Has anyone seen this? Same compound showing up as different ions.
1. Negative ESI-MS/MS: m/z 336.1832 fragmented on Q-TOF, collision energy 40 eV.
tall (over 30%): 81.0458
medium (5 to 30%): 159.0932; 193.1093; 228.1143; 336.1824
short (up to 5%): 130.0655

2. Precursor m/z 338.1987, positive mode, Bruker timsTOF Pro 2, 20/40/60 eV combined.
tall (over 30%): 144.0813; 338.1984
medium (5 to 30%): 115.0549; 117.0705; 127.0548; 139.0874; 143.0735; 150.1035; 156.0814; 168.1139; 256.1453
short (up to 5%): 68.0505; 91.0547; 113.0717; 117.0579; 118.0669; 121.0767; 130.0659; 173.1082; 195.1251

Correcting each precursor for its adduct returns 337.1905 from 336.1832 as [M-H]-; 337.1914 from 338.1987 as [M+H]+.
formula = C19H23N5O
fragments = from the [M+H]+ precursor, 256.1453 C15H18N3O+, 144.0813 C10H10N+, 143.0735 C10H9N+, 139.0874 C7H11N2O+, 127.0548 C10H7+
smiles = c1cccc2[nH]cc(CCNC(=O)CN3CC(n4cc(C)cn4)C3)c12
